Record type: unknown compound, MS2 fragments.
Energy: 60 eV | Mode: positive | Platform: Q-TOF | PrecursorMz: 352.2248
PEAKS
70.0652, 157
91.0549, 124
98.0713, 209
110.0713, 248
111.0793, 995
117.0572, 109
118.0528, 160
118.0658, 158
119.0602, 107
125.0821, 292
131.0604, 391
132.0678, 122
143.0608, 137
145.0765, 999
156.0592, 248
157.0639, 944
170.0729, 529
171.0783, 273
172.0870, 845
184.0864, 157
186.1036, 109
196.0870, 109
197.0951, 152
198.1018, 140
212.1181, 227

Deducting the [M+H]+ adduct from the precursor gives 352.2248 - 1.0073 = 351.2175 Da.
28 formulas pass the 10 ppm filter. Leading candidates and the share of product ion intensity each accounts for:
C19H25N7 +1.1 ppm, 97%
C16H26FN7O -2.2 ppm, 89%
C16H29N7S -8.5 ppm, 83%
Fragment-based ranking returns C19H25N7; error = +1.1 ppm, RDBE = 11.
Explaining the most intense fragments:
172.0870 C10H10N3+, loss of C9H16N4
171.0783 C10H9N3+, loss of C9H17N4
170.0729 C10H8N3+, loss of C9H18N4
157.0639 C9H7N3+, loss of C10H19N4
145.0765 C9H9N2+, loss of C10H17N5
125.0821 C5H9N4+, loss of C14H17N3
111.0793 C5H9N3+, loss of C14H17N4
Match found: C19H25N7 / CCc1nc(CN2Cc3cnn(-c4ccncc4)c3CC(C)(C)C2)n[nH]1
